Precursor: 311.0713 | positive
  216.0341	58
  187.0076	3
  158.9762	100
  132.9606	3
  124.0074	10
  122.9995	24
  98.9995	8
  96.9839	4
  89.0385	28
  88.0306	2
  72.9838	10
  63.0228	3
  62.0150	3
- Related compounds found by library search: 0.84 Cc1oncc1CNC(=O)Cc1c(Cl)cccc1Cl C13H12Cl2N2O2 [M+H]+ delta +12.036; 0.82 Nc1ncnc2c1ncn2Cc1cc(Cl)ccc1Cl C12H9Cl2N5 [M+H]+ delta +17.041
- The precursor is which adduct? [M+H]+
- Formula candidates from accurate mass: C15H16Cl2N2O (+0.2 ppm), C9H17ClF2O7 (+3.0 ppm), C12H17Cl2FN2O2 (-3.5 ppm), C12H15N4O2PS (-4.2 ppm); 38 CHNOPSFCl formulas within 5 ppm
- Elemental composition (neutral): C15H16Cl2N2O
- Can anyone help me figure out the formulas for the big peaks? 216.0341 C10H12Cl2N+; 187.0076 C9H9Cl2+; 158.9762 C7H5Cl2+; 124.0074 C7H5Cl+; 122.9995 C7H4Cl+; 89.0385 C7H5+
- Anyone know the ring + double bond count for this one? 8
- Substructures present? secondary amine; benzene ring; pyridine; aryl chloride
- Structural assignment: CC(CNCc1cccc(Cl)c1Cl)Oc1ccccn1
- Instrument: Orbitrap ID-X, MSn scans merged into one pseudo-MS2
- Collision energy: NCE 15/20/40/60 merged
